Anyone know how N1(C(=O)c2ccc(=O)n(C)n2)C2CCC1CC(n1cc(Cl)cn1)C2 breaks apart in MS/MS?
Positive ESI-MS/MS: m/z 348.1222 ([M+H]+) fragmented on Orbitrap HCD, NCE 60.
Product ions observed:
155.045:100 137.034:52[C6H5N2O2+] 95.012:16 109.028:12 53.038:10[C4H5+] 109.039:9[C5H5N2O+] 93.070:6[C7H9+] 91.054:5[C7H7+] 68.049:3[C4H6N+] 110.096:2[C7H12N+]
